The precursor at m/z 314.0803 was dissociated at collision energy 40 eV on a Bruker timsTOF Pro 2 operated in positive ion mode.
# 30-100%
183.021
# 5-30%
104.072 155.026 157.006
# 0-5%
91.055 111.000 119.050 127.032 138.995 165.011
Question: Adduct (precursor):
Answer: [M+H]+
Question: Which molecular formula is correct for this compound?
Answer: C14H16ClNO5
Question: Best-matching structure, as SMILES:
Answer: CCN(CC(=O)O)C(=O)Cc1cc(Cl)c2c(c1)OCCO2
Question: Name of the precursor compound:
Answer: 2-[2-(8-chloro-2,3-dihydro-1,4-benzodioxin-6-yl)-N-ethylacetamido]acetic acid
